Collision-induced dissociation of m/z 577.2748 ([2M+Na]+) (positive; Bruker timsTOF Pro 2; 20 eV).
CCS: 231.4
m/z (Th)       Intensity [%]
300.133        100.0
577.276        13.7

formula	C14H19N3O3
fragments	300.133 C14H19N3NaO3+
